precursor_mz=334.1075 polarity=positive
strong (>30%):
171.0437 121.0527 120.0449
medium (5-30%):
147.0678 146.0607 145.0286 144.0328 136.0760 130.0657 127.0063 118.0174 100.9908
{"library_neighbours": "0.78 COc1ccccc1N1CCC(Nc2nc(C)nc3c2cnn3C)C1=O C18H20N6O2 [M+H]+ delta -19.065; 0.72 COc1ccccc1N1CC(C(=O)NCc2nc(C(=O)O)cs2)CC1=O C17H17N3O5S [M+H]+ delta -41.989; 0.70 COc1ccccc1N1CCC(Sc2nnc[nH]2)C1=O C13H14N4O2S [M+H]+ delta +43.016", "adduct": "[M+H]+", "formula": "C15H16ClN5O2", "fragments": "171.0437 C11H7O2+; 145.0286 C9H5O2+; 136.0760 C8H10NO+; 130.0657 C9H8N+; 120.0449 C7H6NO+", "smiles": "COc1ccccc1N1CCC(Nc2ncnc(N)c2Cl)C1=O", "instrument": "Bruker timsTOF Pro 2", "collision_energy": "60 eV", "ccs": "184.2"}
